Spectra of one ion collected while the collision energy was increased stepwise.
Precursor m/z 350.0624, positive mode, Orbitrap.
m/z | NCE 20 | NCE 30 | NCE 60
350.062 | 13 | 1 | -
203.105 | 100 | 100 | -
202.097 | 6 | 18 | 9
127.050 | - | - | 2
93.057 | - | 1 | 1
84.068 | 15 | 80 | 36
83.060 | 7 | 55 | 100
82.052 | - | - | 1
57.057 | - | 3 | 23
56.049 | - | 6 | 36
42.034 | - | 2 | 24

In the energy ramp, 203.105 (C11H13N3O+) starts as the base peak and 83.060 (C4H7N2+) ends as it.
Which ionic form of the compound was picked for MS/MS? [M+H]+
What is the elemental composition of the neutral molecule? C15H15N3O3S2
Compound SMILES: O=S(=O)(Nc1c(C)n(C)n(-c2ccccc2)c1=O)c1cccs1
